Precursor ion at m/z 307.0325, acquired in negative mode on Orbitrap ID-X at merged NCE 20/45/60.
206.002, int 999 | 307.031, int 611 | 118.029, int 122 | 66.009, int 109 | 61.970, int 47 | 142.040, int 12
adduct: [M-H]-
candidate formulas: C10H11F6O2P (-1.0 ppm), C12H12N4O2S2 (-1.3 ppm), C12H6F6N2O (+4.4 ppm); 44 CHNOPSFCl formulas within 5 ppm
formula: C12H12N4O2S2
fragments: 61.970 NOS-
smiles: c1ccc2c(c1)S(=O)(=O)N=C2Nc1nnc(CCC)s1
